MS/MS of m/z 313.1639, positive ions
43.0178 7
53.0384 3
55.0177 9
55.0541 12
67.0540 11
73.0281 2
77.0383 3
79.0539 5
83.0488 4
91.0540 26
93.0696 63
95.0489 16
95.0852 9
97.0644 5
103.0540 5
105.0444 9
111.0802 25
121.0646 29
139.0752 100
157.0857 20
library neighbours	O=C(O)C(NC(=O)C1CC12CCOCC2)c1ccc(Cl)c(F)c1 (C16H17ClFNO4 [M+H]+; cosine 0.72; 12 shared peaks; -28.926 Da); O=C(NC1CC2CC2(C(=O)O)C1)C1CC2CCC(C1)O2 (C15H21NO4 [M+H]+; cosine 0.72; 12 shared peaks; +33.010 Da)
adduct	[M+H]+
formula	C16H24O6
smiles	C1=CC(=O)OC(C)CCC(O)C=CC(=O)OC(C)CCC1O
name	Pyrenophorol
main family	Pleosporaceae
instrument	Orbitrap ID-X
collision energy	merged NCE 15/20/60
